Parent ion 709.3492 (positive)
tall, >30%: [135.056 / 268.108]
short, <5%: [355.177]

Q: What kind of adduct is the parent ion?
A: [2M+H]+
Q: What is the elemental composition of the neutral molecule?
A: C19H22N4O3
Q: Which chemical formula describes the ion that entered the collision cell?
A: C38H45N8O6+
Q: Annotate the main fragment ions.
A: 355.177 C19H23N4O3+, 268.108 C15H14N3O2+, 135.056 C7H7N2O+
Q: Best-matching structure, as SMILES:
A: c1(C(=O)N2CCOCC2)cc(NC(=O)c2cc3n(n2)CCC3)ccc1C
Q: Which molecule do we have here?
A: N-[4-methyl-3-(morpholine-4-carbonyl)phenyl]-4H,5H,6H-pyrrolo[1,2-b]pyrazole-2-carboxamide
Q: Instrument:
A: Bruker timsTOF Pro 2
Q: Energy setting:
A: 60 eV
Q: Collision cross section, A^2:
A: 267.9
